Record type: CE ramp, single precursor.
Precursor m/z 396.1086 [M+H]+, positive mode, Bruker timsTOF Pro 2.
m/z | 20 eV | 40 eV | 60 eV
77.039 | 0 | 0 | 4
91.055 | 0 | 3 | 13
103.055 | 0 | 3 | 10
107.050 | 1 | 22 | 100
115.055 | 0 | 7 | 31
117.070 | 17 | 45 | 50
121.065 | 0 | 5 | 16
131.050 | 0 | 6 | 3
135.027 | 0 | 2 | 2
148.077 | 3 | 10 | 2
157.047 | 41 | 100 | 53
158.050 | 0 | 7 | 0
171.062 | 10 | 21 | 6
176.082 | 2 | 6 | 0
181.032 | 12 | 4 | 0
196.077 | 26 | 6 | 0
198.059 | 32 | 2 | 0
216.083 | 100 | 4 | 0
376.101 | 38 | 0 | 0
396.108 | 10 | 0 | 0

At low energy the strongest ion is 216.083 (C10H12F2NO2+), but at high energy 107.050 (C7H7O+) outgrows it.
FRAGMENTS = 376.101 C19H19FNO4S+, 216.083 C10H12F2NO2+, 196.077 C10H11FNO2+, 181.032 C9H9O2S+, 171.062 C9H9F2O+, 157.047 C8H7F2O+, 115.055 C9H7+, 107.050 C7H7O+
FORMULA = C19H19F2NO4S
SMILES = O=C(CCc1ccc(OC(F)F)cc1)NC1CS(=O)(=O)Cc2ccccc21
